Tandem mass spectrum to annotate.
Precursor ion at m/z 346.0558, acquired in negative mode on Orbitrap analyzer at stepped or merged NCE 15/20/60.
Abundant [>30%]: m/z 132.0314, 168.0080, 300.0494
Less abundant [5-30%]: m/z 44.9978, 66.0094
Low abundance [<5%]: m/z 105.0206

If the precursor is [M+HCOO]-, then M = 346.0558 - 44.9982 = 301.0576 Da.
23 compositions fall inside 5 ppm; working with C10H12ClN5O4 (-0.6 ppm; RDBE 7).
Working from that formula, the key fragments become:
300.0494 C10H11ClN5O4-, loss of formic acid from the adduct (CH2O2)
168.0080 C5H3ClN5-, loss of C6H10O6
132.0314 C5H2N5-, loss of C6H11ClO6
Assign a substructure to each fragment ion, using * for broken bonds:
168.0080 *n1cnc2c(N)nc(Cl)nc21
132.0314 *c1nc(N)c2ncn(*)c2n1
What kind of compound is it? Purine nucleosides
Which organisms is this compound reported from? Ophiocordyceps sinensis
Solution: 2-Chloroadenosine (C10H12ClN5O4), SMILES Nc1nc(Cl)nc2c1ncn2C1OC(CO)C(O)C1O.
